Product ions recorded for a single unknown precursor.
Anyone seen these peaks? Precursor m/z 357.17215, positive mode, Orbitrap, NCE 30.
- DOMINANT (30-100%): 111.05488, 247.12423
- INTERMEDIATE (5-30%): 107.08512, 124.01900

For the [M+H]+ case the neutral comes to 357.17215 - 1.0073 = 356.1649 Da.
Of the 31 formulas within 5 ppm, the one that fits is C19H21FN4O2 (+0.1 ppm, RDBE 11).
Annotated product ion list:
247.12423 C14H16FN2O+, loss of C5H6N2O
124.01900 C6H3FNO+, loss of C13H19N3O
111.05488 C5H7N2O+, loss of C14H15FN2O
107.08512 C8H11+, loss of C11H11FN4O2
Give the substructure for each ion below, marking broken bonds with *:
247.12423 *CC12CCCC1CN(C(=O)c1ccncc1F)C2
124.01900 *C(=O)c1ccncc1F
111.05488 *Oc1ncc(C)cn1
Thus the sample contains 2-{[2-(3-fluoropyridine-4-carbonyl)-octahydrocyclopenta[c]pyrrol-3a-yl]methoxy}-5-methylpyrimidine (C19H21FN4O2), drawn as Cc1cnc(OCC23CCCC2CN(C(=O)c2ccncc2F)C3)nc1.
Exact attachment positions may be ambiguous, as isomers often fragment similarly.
